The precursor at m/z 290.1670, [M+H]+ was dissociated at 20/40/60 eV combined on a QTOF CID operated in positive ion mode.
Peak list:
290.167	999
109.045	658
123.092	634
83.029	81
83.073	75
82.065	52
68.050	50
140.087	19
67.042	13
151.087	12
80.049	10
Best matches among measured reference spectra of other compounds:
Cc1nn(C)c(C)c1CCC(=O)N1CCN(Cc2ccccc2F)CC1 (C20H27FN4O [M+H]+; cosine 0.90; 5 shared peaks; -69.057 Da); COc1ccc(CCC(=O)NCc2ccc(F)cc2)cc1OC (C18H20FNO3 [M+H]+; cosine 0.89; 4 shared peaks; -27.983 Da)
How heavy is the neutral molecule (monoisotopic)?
289.1590
Composition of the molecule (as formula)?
C16H20FN3O
Can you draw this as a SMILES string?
Cc1n[nH]c(C)c1C(C)C(=O)N(C)Cc1ccccc1F
Chemical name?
2-(3,5-dimethyl-1H-pyrazol-4-yl)-N-[(2-fluorophenyl)methyl]-N-methylpropanamide
